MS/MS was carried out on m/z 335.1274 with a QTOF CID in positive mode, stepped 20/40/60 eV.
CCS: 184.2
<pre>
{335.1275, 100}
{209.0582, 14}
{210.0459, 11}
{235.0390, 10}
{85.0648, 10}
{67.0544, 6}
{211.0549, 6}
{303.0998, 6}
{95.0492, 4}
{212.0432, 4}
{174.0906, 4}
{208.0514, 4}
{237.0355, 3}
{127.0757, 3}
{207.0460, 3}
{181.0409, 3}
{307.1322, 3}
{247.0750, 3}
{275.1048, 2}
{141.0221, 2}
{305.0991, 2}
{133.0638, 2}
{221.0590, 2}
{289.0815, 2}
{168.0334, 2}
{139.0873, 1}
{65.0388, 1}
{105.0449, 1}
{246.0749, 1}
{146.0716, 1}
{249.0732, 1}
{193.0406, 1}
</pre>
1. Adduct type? [M+H]+
2. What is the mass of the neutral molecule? 334.1197
3. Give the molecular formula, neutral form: C16H19ClN4O2
4. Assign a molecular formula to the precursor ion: C16H20ClN4O2+
5. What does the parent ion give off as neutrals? CH4O (methanol) to 303.0998
6. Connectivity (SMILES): COCCC1(C(=O)Nc2ccc(-c3n[nH]c(C)n3)c(Cl)c2)CC1
